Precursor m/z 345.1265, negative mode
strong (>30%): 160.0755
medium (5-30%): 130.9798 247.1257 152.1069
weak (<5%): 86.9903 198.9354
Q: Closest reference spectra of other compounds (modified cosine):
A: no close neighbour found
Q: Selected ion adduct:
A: [M-H]-
Q: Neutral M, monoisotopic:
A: 346.1351
Q: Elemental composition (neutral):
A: C18H22N2O3S
Q: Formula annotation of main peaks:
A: 160.0755 C10H10NO-, 152.1069 C9H14NO-, 130.9798 C4H3O3S-, 86.9903 C3H3OS-
Q: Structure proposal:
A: Cc1ccc(N=C2SC(CC(=O)O)C(=O)N2C2CCCCC2)cc1
Q: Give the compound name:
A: 2-[3-cyclohexyl-2-(4-methylphenyl)imino-4-oxo-1,3-thiazolidin-5-yl]acetic acid
Q: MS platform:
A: Orbitrap ID-X
Q: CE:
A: 20% (normalized)
